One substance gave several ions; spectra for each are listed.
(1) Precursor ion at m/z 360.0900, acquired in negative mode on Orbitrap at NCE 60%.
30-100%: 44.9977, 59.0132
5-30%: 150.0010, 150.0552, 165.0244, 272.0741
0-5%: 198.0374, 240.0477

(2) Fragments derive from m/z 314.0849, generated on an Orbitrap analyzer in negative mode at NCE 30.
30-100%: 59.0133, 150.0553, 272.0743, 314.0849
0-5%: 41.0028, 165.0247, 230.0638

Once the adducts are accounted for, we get 315.0918 from 360.0900 as [M+HCOO]-, 315.0922 from 314.0849 as [M-H]-.
formula: C17H17NO3S
fragments: from the [M+HCOO]- precursor, 272.0741 C15H14NO2S-, 165.0244 C8H7NOS-, 150.0010 C7H4NOS-, 59.0132 C2H3O2-, 44.9977 CHO2-
smiles: CC(=O)Nc1ccc(Sc2ccccc2COC(C)=O)cc1
